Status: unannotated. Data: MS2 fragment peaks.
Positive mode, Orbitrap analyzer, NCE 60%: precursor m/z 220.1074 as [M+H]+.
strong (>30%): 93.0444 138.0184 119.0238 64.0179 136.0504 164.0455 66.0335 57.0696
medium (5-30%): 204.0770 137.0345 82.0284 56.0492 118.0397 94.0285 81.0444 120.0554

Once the [M+H]+ adduct is accounted for, M = 220.1074 - 1.0073 = 219.1001 Da.
Within 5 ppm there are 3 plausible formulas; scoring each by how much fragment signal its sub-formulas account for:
C6H14ClN7 +0.9 ppm, 25%
C6H13F4N3O +3.0 ppm, 5%
C11H13N3O2 -3.0 ppm, 86%
Selected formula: C11H13N3O2 (error -3.0 ppm, RDBE 7).
Interpretation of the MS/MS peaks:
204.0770 C10H10N3O2+, loss of CH4
164.0455 C7H6N3O2+, loss of butene (C4H8)
136.0504 C6H6N3O+, loss of C5H8O
118.0397 C6H4N3+, loss of C5H10O2
57.0696 C4H9+, loss of C7H5N3O2; butyl cation
Conclusion: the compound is CC(C)(C)c1nnc2ccc(C(=O)O)cn12, formula C11H13N3O2.
